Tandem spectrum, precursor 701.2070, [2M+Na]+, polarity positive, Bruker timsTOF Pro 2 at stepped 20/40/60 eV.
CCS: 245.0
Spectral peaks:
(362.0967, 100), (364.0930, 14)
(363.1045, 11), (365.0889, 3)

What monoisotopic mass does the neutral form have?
339.1075
Composition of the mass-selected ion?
C30H42N6NaO4S4+
Annotated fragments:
362.0967 C15H21N3NaO2S2+
Annotate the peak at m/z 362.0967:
C15H21N3NaO2S2+
Neutral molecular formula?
C15H21N3O2S2
Hydrogen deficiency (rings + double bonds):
7
Groups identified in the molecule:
thioether; thiophene; pyrimidine
Annotation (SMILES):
O(CCSc1nc(N)c2c(C)c(C)sc2n1)C1CCCCO1
